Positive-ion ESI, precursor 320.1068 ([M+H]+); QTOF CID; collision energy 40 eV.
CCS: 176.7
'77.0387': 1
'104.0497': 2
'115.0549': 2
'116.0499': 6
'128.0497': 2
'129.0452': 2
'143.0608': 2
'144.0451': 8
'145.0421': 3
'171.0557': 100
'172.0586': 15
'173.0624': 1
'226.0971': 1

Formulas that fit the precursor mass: C15H17N3O3S (+1.4 ppm), C9H23Cl2N5OS (-1.6 ppm), C14H19ClFNO4 (+2.7 ppm), C12H15F6NO2 (-3.7 ppm), C15H20ClF2NS (+7.0 ppm); 60 CHNOPSFCl formulas within 10 ppm. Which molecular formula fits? C15H17N3O3S. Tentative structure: CN(C(=O)c1cnn(-c2ccccc2)c1)C1CCS(=O)(=O)C1. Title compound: N-(1,1-dioxo-1lambda6-thiolan-3-yl)-N-methyl-1-phenyl-1H-pyrazole-4-carboxamide.
